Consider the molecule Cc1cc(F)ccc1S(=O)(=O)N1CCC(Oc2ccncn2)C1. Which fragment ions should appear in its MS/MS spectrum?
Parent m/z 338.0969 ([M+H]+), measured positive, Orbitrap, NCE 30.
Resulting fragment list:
Dominant (over 30%): 173.007 [C7H6FO2S+] 97.040 [C4H5N2O+] 242.065 [C11H13FNO2S+]
Intermediate (5 to 30%): 137.051 68.049 [C4H6N+] 109.045 [C7H6F+]
Minor (up to 5%): 125.040 127.055
